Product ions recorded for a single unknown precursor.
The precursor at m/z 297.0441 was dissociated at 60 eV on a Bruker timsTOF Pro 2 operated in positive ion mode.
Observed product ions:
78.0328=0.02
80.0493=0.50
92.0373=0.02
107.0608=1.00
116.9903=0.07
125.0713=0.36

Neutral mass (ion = [M+H]+): 297.0441 - 1.0073 = 296.0368 Da.
Formula: C13H10ClFN2O3, +1.4 ppm, RDBE 9 (one of 72 candidates at 10 ppm).
Identify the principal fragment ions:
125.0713 C6H9N2O+, loss of C7H2ClFO2
116.9903 C5H3ClF+, loss of C8H8N2O3
107.0608 C6H7N2+, loss of C7H4ClFO3
80.0493 C5H6N+, loss of C8H5ClFNO3
This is 3-chloro-5-fluoro-2-hydroxy-N-(5-methyl-6-oxo-1,6-dihydropyridin-3-yl)benzamide (C13H10ClFN2O3): Cc1cc(NC(=O)c2cc(F)cc(Cl)c2O)c[nH]c1=O
